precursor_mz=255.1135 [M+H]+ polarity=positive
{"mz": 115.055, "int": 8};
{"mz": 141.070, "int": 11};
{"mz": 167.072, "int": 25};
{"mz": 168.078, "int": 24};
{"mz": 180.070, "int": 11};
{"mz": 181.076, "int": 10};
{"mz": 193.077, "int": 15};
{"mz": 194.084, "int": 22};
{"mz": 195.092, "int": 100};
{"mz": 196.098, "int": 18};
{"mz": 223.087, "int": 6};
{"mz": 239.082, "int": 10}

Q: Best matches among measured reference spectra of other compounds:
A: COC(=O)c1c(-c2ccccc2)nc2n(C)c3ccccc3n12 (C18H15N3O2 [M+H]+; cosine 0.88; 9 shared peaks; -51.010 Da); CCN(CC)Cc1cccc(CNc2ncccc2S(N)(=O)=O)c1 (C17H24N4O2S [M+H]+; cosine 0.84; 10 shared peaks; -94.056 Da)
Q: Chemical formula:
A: C15H14N2O2
Q: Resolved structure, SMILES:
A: COC(=O)c1ccc(C=C(C)c2cnccn2)cc1
Q: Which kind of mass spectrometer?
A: Bruker timsTOF Pro 2
Q: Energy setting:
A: 40 eV
Q: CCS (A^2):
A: 171.4
